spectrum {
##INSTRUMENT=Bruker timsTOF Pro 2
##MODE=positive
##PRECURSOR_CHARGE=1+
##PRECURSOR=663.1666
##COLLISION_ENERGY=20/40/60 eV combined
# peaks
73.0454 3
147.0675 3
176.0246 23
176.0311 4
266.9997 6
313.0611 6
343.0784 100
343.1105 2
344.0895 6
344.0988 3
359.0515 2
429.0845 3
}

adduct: [2M+Na]+
formula: C17H17FO3S
fragments: 176.0246 C8H6FNaO2+
smiles: c1ccccc1CCS(=O)Cc1cc(F)cc2c1OCOC2
